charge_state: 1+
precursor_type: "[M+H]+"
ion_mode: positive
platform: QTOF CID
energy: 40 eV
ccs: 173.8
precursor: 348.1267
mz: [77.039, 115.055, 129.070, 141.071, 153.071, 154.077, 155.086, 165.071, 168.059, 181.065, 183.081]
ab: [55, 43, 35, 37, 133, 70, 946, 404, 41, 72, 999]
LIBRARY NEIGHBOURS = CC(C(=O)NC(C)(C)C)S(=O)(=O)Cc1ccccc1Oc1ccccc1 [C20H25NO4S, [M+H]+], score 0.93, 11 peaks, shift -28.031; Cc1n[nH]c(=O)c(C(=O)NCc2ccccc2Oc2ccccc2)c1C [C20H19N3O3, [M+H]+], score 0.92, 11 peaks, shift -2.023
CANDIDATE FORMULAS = C18H21NO4S (+0.8 ppm), C11H18F5N5S (-2.5 ppm), C12H23F2NO6S (-5.7 ppm), C14H17N7O2S (+8.6 ppm); 70 CHNOPSFCl formulas within 10 ppm
FORMULA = C18H21NO4S
DIAGNOSTIC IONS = 77.039 = phenyl
SMILES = CC(C(=O)N(C)C)S(=O)(=O)Cc1ccccc1Oc1ccccc1
NAME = N,N-dimethyl-2-[(2-phenoxyphenyl)methanesulfonyl]propanamide
